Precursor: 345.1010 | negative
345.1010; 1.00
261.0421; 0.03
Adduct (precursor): [M-H]-. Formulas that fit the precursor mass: C18H19ClN2O3 (-0.4 ppm), C12H20F2O9 (+2.1 ppm), C11H19ClN8OS (-2.4 ppm), C16H23FO3S2 (+2.9 ppm); 41 CHNOPSFCl formulas within 5 ppm. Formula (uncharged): C18H19ClN2O3. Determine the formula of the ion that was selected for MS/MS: C18H18ClN2O3-. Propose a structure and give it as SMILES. Cc1ccc(Cl)cc1NC(=O)c1ccc(OC2CCOCC2)nc1. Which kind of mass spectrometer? Orbitrap ID-X. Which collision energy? NCE 20.
